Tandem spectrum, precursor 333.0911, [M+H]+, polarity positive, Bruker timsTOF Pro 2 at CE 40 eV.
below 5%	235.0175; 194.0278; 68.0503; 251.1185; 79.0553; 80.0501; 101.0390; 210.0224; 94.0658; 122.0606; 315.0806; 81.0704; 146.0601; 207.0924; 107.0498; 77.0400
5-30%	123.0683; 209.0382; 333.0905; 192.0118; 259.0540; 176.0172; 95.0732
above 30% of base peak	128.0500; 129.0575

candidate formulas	C16H16N2O4S (+2.2 ppm), C13H14F6O3 (-2.7 ppm), C11H17ClN6O2S (+4.8 ppm), C15H19Cl2FN2O (-6.1 ppm), C12H18ClN4O3P (+10.0 ppm); 88 CHNOPSFCl formulas within 10 ppm
formula	C16H16N2O4S
precursor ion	C16H17N2O4S+
groups	carboxylic acid, sulfonamide, benzene ring, pyridine, pyrrolidine
smiles	O=C(O)C1CC2CCC1N2S(=O)(=O)c1cnc2ccccc2c1
